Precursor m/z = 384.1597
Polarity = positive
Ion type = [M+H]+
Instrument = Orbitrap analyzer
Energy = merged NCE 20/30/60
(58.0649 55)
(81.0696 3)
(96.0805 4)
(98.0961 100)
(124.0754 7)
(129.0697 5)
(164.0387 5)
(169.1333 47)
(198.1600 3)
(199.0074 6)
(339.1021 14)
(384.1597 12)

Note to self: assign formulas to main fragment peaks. 339.1021 C17H21Cl2N2O+, 169.1333 C9H17N2O+, 124.0754 C7H10NO+, 98.0961 C6H12N+, 58.0649 C3H8N+
Which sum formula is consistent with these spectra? C19H27Cl2N3O
Key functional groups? tertiary amine, urea, benzene ring, piperidine, aryl chloride
Any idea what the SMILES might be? CN(C)CC1CCN(C(=O)NCC2CC2c2ccc(Cl)cc2Cl)CC1
